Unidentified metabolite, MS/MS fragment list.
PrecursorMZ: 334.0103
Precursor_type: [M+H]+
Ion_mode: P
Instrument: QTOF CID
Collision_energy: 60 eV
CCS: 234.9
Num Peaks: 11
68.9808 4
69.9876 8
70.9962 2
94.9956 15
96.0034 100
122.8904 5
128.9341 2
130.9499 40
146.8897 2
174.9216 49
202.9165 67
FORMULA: C12H16BrNO3S
SMILES: CCC(C)C(NC(=O)c1cc(C)sc1Br)C(=O)O
